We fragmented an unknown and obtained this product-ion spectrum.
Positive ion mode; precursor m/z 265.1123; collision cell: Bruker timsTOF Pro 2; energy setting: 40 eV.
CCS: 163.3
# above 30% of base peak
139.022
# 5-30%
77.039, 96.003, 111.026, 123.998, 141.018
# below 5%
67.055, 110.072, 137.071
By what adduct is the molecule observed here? [M+H]+
Determine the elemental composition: C12H16N4OS
Top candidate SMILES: C(NC(=O)c1ccc(CC)s1)c1nncn1CC
